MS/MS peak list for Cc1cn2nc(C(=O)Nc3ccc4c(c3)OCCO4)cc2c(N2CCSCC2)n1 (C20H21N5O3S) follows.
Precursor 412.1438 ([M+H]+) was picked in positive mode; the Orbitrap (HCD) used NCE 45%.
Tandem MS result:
over 30%: 279.0909
5 to 30%: 412.1436 [C20H22N5O3S+],338.1244 [C17H16N5O3+],261.0803 [C12H13N4OS+],233.0490 [C10H9N4OS+],219.0876,206.0743,205.0540 [C9H9N4S+],173.0818 [C9H9N4+]
up to 5%: 352.1399 [C18H18N5O3+],251.0595,207.0695 [C9H11N4S+],178.0432,150.0546 [C8H8NO2+],146.0709,87.0259 [C4H7S+]
